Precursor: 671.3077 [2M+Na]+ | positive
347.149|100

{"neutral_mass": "324.1586", "formula": "C18H20N4O2", "fragments": "347.149 C18H20N4NaO2+", "instrument": "Bruker timsTOF Pro 2", "collision_energy": "stepped 20/40/60 eV", "ccs": "244.2"}
